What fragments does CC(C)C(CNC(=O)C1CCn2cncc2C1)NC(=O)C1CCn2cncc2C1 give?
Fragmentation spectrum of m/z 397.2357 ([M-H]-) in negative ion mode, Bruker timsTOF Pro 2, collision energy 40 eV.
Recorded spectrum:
big peaks at m/z 164.082 [C8H10N3O-],249.171 [C13H21N4O-].
mid-size peaks at m/z 121.075 [C7H9N2-],169.137,275.151 [C14H19N4O2-],397.241.
CCS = 204.1
